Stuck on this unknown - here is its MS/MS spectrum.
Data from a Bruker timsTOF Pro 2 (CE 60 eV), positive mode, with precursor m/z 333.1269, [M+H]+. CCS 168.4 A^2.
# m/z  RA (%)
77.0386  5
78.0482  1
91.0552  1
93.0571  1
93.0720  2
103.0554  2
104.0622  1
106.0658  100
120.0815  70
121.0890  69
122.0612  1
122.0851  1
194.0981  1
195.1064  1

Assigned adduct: [M+H]+. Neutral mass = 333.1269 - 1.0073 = 332.1196 Da.
Accurate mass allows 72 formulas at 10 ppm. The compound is C17H20N2O3S (+0.5 ppm, 9 rings plus double bonds).
Fragment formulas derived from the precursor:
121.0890 C8H11N+, loss of C9H10NO3S
120.0815 C8H10N+, loss of C9H11NO3S
106.0658 C7H8N+, loss of C10H13NO3S
77.0386 C6H5+, loss of C11H16N2O3S; phenyl
The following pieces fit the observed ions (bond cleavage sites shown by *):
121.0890 *Nc1ccc(C)cc1C
120.0815 *Nc1ccc(C)cc1C
Assigned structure c1(S(=O)(=O)Nc2ccc(C)cc2C)ccc(C)c(NC(C)=O)c1; molecular formula C17H20N2O3S.
